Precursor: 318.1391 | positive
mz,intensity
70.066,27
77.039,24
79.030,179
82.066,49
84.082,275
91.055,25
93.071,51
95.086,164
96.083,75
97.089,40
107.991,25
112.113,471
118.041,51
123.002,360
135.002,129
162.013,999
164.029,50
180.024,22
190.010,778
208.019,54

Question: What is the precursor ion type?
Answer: [M+H]+
Question: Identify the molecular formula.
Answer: C15H19N5OS
Question: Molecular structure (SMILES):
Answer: CC(N)C1CCCCN1C(=O)c1csc(-c2ncccn2)n1
Question: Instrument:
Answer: Bruker timsTOF Pro 2
Question: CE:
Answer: 60 eV
Question: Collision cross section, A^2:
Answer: 178.8
